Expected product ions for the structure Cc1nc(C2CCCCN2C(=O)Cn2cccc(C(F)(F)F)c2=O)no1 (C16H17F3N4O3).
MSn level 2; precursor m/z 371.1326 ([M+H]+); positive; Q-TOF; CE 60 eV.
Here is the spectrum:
high, over 30%: [84.081	146.022	148.038]
mid, 5 to 30%: [128.031	176.032]
low, up to 5%: [101.020]
